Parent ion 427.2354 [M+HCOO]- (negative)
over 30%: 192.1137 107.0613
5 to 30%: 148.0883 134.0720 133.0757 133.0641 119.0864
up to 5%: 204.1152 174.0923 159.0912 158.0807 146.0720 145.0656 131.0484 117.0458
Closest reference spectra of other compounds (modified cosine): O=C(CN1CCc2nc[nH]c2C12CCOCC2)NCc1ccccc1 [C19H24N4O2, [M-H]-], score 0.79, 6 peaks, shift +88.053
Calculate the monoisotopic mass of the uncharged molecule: 382.2369
Which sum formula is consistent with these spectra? C22H30N4O2
What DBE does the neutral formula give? 10
Best-matching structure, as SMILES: Cc1cccc(C)c1CCNC(=O)Cn1cnc2c1CCNC21CCOCC1
MS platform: Bruker timsTOF Pro 2
CE: 60 eV
Collision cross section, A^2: 211.3
